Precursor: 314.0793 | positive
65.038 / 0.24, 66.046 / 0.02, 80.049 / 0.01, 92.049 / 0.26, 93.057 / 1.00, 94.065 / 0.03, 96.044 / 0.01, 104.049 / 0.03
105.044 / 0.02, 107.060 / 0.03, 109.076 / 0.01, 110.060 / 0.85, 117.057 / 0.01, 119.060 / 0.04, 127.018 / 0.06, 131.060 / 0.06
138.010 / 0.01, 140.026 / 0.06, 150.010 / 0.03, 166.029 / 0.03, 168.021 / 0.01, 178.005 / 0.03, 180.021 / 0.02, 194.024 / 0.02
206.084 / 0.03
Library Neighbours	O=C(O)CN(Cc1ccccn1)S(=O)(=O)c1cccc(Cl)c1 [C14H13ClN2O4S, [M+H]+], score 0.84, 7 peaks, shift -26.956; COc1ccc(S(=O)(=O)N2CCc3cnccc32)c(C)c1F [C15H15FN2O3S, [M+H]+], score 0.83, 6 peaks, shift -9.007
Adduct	[M+H]+
Neutral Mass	313.0730
Candidate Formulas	C12H18ClF2NO2S (+1.7 ppm), C15H12ClN5O (-3.2 ppm), C10H9F2N7O3 (-4.7 ppm); 31 CHNOPSFCl formulas within 5 ppm
Formula	C15H12ClN5O
Smiles	O=C(NCc1ccccn1)c1cn(-c2cccc(Cl)c2)nn1
Instrument	Orbitrap ID-X
Collision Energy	NCE 60%
